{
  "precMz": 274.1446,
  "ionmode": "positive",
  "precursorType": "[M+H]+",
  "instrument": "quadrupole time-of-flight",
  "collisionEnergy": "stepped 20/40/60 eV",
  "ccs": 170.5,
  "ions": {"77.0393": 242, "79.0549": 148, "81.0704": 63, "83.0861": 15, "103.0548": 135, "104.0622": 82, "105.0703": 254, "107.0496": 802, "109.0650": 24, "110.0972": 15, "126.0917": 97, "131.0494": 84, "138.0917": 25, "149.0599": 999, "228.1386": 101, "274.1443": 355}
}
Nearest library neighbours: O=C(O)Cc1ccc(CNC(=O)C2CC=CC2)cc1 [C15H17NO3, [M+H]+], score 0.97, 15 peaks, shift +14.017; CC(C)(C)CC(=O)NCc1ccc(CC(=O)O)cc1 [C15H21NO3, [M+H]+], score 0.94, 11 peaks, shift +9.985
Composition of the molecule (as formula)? C16H19NO3
Annotated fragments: 228.1386 C15H18NO+; 149.0599 C9H9O2+; 126.0917 C7H12NO+; 107.0496 C7H7O+; 105.0703 C8H9+; 103.0548 C8H7+; 79.0549 C6H7+; 77.0393 C6H5+
Top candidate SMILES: O=C(O)Cc1ccc(CNC(=O)C2CC=CCC2)cc1
Compound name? 2-(4-{[(cyclohex-3-en-1-yl)formamido]methyl}phenyl)acetic acid
